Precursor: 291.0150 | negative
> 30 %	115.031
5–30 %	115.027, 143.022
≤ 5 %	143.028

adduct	[M-H]-
neutral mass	292.0215
formula	C14H7ClF2N2O
groups	amide, nitrile, benzene ring, aryl fluoride, aryl chloride
smiles	N#Cc1ccc(NC(=O)c2cc(F)c(F)cc2Cl)cc1
instrument	Bruker timsTOF Pro 2
collision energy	60 eV
ccs	158.5
